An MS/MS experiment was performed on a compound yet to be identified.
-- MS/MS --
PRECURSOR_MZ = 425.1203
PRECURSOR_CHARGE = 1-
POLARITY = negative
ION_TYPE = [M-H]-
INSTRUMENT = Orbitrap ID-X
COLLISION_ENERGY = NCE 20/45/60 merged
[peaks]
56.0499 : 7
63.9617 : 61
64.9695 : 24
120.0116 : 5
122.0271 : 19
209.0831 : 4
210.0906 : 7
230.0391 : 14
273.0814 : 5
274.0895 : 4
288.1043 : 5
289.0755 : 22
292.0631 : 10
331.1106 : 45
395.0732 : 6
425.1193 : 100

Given [M-H]-, one obtains M = 425.1203 + 1.0073 = 426.1276 Da.
Note: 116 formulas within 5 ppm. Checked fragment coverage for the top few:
C20H19FN6O2S +0.4 ppm, 100%
C13H27N6O4PS2 +0.7 ppm, 91%
C12H20F6N6O2S +0.7 ppm, 98%
C21H23N4O2PS -0.8 ppm, 100%
C19H26N2O5S2 -1.7 ppm, 100%
Candidate C19H26N2O5S2 preferred (-1.7 ppm, RDBE 8); candidates such as C20H19FN6O2S achieve the same coverage only with more heteroatom kinds.
Breaking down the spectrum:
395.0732 C17H19N2O5S2-, loss of C2H6
274.0895 C15H16NO2S-, loss of C4H9NO3S
122.0271 C3H8NO2S-, loss of C16H17NO3S
120.0116 C3H6NO2S-, loss of C16H19NO3S
64.9695 HO2S-, loss of C19H24N2O3S
63.9617 O2S-, loss of C19H25N2O3S
56.0499 C3H6N-, loss of C16H19NO5S2
Compound: COc1ccc(-c2ccc(S(=O)(=O)NC(C)C)cc2)c(S(=O)(=O)NC(C)C)c1; Formula: C19H26N2O5S2
